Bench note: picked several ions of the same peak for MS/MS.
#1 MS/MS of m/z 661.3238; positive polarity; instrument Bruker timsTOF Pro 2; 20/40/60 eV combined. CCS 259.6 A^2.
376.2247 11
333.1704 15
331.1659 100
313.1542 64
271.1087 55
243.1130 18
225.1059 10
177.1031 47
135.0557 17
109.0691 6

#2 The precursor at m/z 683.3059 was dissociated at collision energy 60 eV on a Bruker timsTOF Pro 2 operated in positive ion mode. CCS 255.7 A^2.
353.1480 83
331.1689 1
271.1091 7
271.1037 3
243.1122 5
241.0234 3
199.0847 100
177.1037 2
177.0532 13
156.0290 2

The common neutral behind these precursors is 330.1583 from 661.3238 as [2M+H]+, 330.1583 from 683.3059 as [2M+Na]+.
Q: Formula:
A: C18H22N2O4
Q: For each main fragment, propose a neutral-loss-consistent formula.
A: from the [2M+H]+ precursor, 331.1659 C18H23N2O4+, 313.1542 C18H21N2O3+, 271.1087 C15H15N2O3+, 243.1130 C14H15N2O2+, 177.1031 C10H13N2O+
Q: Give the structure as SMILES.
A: CC(C)Oc1ccc(C#N)cc1NC(=O)CC1(C(=O)O)CCCC1
Q: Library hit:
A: 1-({[5-cyano-2-(propan-2-yloxy)phenyl]carbamoyl}methyl)cyclopentane-1-carboxylic acid
